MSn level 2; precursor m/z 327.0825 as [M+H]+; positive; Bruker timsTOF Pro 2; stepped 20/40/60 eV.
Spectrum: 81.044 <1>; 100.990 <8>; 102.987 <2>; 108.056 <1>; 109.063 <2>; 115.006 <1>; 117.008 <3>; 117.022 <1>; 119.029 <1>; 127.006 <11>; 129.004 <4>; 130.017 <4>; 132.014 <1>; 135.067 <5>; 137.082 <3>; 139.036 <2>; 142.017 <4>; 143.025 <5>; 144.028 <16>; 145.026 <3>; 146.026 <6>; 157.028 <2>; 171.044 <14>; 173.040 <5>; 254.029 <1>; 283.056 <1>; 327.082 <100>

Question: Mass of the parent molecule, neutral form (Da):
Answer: 326.0746
Question: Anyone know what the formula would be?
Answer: C14H13ClF2N4O
Question: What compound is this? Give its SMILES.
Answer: Nc1ncnc(N2CCOC(c3ccc(F)c(F)c3)C2)c1Cl
